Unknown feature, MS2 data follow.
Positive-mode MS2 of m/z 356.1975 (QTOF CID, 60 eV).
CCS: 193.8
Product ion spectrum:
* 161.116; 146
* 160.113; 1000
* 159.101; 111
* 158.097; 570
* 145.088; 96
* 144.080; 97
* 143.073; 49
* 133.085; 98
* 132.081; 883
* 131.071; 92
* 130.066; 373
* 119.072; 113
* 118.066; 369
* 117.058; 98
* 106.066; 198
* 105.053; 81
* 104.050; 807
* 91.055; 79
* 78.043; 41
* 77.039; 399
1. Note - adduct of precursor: [M+H]+
2. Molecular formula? C20H25N3O3
3. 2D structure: O=C(NC1CCCN(c2ccccc2)C1)c1coc(C2CCOCC2)n1
